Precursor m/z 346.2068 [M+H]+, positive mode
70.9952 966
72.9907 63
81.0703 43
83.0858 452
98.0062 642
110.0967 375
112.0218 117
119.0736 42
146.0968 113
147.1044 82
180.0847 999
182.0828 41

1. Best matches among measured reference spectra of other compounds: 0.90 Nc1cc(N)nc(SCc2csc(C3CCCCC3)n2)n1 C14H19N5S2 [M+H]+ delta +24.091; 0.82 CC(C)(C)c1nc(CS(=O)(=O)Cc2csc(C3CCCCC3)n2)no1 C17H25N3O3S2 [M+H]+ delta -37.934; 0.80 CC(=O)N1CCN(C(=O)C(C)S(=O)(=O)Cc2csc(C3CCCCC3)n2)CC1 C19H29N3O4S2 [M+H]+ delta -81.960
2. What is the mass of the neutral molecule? 345.1987
3. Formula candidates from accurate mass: C18H27N5S (+2.3 ppm), C10H23F4N9 (-5.0 ppm), C17H31NO4S (+6.2 ppm), C18H24FN5O (+8.8 ppm), C17H26F3N3O (-9.5 ppm); 24 CHNOPSFCl formulas within 10 ppm
4. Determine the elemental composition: C18H27N5S
5. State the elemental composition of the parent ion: C18H28N5S+
6. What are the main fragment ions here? 180.0847 C10H14NS+; 112.0218 C5H6NS+; 98.0062 C4H4NS+; 83.0858 C6H11+; 81.0703 C6H9+
7. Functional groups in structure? secondary amine, thiazole
8. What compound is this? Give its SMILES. Cc1nnc2n1CC(CNCc1csc(C3CCCCC3)n1)CC2
9. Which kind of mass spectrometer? Bruker timsTOF Pro 2
10. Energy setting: 60 eV
11. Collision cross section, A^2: 182.8
